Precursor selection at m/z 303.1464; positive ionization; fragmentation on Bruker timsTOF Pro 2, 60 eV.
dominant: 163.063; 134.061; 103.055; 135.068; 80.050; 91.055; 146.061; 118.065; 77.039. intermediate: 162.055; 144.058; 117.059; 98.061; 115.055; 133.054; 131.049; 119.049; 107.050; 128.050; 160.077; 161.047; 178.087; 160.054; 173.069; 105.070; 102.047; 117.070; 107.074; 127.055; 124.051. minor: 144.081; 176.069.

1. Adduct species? [M+H]+
2. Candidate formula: C15H18N4O3
3. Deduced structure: CCn1cc(C(=O)N2CCc3cc(O)c(OC)cc3C2)nn1
